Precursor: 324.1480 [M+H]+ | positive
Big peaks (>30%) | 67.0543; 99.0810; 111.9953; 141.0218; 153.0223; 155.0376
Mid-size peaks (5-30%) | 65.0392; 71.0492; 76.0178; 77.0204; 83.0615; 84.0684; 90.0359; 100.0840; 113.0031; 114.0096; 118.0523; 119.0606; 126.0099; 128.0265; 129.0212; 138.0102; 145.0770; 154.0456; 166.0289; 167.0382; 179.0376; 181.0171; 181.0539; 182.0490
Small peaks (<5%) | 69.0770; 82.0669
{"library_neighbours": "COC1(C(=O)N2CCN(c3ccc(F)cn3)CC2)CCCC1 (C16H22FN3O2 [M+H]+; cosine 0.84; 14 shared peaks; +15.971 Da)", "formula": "C16H22ClN3O2", "smiles": "COCC1(C(=O)N2CCN(c3ncccc3Cl)CC2)CCC1", "instrument": "Bruker timsTOF Pro 2", "collision_energy": "60 eV", "ccs": "165.6"}
